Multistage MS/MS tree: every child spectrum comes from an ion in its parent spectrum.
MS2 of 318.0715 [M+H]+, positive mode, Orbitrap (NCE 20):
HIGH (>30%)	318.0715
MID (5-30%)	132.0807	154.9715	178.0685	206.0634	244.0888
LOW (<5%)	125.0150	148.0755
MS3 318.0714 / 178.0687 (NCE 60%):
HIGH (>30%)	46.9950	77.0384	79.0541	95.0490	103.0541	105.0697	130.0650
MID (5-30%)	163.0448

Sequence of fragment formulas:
C17H17ClNOS+, minus C7H5ClO gives C10H12NS+
1. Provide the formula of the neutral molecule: C17H16ClNOS
2. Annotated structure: Cc1cc(C)cc(N2C(=O)CSC2c2ccccc2Cl)c1
